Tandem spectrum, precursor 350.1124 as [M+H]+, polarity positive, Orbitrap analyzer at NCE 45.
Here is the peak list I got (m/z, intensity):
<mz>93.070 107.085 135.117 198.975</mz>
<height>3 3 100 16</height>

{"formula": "C18H24BrNO", "rdbe": "7", "groups": "methoxy, secondary amine, benzene ring, aryl bromide", "smiles": "COc1ccc(Br)cc1CNC12CC3CC(CC(C3)C1)C2", "name": "ABMA"}
